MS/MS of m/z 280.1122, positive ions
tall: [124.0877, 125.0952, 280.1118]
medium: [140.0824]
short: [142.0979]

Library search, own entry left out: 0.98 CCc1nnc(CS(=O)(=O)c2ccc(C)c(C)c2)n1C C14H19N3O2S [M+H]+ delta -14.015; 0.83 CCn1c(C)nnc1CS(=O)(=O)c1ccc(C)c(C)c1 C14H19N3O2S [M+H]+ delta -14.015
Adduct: [M+H]+
Possible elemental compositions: C13H14F5N (+1.0 ppm), C13H17N3O2S (+2.8 ppm), C18H14FNO (-3.7 ppm), C9H17N3O7 (-6.2 ppm), C7H17ClF3N5O (-8.8 ppm); 24 CHNOPSFCl formulas within 10 ppm
So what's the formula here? C13H17N3O2S
Identify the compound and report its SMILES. CCc1nnc(CS(=O)(=O)c2ccc(C)cc2)n1C
Instrument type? Bruker timsTOF Pro 2
Energy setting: stepped 20/40/60 eV
CCS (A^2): 162.8
